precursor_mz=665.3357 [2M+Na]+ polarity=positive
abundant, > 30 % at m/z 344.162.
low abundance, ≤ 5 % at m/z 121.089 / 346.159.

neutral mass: 321.1729
formula: C21H23NO2
fragments: 344.162 C21H23NNaO2+
groups: amide, alcohol, benzene ring, piperidine, pyrrolidine
name: 1-{3-hydroxy-8-azabicyclo[3.2.1]octan-8-yl}-2,2-diphenylethan-1-one
smiles: O=C(C(c1ccccc1)c1ccccc1)N1C2CCC1CC(O)C2
instrument: Bruker timsTOF Pro 2
collision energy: 40 eV
ccs: 259.1
